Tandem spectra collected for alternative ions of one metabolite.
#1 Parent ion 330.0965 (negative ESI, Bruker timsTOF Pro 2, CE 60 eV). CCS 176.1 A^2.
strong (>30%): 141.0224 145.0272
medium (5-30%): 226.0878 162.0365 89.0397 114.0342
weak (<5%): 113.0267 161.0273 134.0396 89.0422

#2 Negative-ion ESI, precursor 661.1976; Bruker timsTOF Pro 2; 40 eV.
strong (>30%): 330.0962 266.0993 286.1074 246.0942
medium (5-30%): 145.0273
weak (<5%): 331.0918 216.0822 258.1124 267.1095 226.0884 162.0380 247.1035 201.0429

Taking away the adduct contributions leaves 331.1038 from 330.0965 as [M-H]-, 331.1024 from 661.1976 as [2M-H]-.
1. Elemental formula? C15H16F3NO4
2. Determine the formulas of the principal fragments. from the [2M-H]- precursor, 330.0962 C15H15F3NO4-, 266.0993 C14H14F2NO2-, 145.0273 C7H4F3-
3. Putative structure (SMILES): O1CCC(N(CC(=O)O)C(=O)c2cccc(C(F)(F)F)c2)CC1
4. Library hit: 2-[N-(oxan-4-yl)-1-[3-(trifluoromethyl)phenyl]formamido]acetic acid
